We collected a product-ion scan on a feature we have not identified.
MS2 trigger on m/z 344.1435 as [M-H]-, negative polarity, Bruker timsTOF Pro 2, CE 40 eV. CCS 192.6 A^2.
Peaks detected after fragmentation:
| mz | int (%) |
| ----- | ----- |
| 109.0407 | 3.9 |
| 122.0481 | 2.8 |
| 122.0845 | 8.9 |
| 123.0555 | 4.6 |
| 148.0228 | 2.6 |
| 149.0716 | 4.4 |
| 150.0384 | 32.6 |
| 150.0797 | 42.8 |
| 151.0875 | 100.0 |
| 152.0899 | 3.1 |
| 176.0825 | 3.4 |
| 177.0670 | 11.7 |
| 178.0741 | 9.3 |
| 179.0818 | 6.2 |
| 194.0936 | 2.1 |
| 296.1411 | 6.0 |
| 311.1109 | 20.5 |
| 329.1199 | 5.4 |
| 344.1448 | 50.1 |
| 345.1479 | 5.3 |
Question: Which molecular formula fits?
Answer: C18H23N3O2S
Question: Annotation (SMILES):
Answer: CSc1cc(C)ccc1CNC(=O)c1c(C)nc(C(C)C)[nH]c1=O
